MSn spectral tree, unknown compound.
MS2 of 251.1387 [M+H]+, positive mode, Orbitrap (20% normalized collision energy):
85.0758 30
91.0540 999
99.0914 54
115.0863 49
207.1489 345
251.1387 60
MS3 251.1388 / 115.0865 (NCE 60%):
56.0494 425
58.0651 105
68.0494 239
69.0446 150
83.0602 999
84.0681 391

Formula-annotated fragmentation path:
C13H19N2O3+, minus C8H8O2 gives C5H11N2O+
Q: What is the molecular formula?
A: C13H18N2O3
Q: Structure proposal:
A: O=C(OCc1ccccc1)N1CCNCC1CO
